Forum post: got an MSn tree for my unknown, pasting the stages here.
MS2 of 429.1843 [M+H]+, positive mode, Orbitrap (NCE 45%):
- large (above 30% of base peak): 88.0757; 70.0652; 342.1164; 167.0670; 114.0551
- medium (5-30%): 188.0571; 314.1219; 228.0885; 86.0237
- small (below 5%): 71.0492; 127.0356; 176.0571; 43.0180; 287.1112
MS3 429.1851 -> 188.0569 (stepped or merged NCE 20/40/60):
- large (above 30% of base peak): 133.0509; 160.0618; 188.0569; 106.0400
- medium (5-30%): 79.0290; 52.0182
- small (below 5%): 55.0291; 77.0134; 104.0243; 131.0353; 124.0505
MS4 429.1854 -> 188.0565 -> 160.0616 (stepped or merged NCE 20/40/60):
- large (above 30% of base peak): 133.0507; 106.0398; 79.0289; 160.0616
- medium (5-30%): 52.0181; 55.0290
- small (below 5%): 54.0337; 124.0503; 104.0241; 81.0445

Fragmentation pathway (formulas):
C21H23F2N6O2+ -(C13H17F2NO)-> C8H6N5O+ -(CO)-> C7H6N5+
Q: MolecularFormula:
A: C21H22F2N6O2
Q: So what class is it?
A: Organoheterocyclic compounds > Pyrrolidines > Phenylpyrrolidines
Q: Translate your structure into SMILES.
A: O=C(Nc1cnn2ccc(N3CCCC3c3cc(F)ccc3F)nc12)N1CCC(O)C1
Q: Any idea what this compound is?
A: Larotrectinib
